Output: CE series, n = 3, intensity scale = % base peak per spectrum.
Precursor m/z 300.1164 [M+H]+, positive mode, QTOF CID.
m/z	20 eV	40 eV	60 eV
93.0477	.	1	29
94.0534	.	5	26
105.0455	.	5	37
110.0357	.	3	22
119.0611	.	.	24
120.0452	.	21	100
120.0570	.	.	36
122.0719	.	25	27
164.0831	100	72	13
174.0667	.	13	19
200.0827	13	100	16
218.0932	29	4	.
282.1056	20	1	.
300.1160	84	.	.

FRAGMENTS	282.1056 C13H14F2N3O2+; 200.0827 C8H11FN3O2+; 174.0667 C9H8N3O+
FORMULA	C13H15F2N3O3
SMILES	FC(F)COCCC(=O)Nc1cc(-c2ccc(C)o2)n[nH]1
